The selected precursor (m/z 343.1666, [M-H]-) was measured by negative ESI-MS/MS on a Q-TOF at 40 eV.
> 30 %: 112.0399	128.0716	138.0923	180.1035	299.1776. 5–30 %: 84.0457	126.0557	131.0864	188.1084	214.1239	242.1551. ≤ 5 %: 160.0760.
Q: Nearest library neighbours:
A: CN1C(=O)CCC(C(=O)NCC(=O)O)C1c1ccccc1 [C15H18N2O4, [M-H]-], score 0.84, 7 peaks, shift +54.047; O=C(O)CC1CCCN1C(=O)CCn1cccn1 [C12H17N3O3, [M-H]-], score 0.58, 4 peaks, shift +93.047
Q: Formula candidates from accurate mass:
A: C19H24N2O4 (+0.8 ppm), C15H20N8O2 (+8.6 ppm), C16H28N2O4S (-9.0 ppm); 52 CHNOPSFCl formulas within 10 ppm
Q: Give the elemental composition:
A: C19H24N2O4
Q: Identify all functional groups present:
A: carboxylic acid; amide; lactam; benzene ring; piperidine
Q: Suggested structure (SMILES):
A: C1(=O)CCC(C(=O)N2CCCC(C(=O)O)C2)C(c2ccccc2)N1C
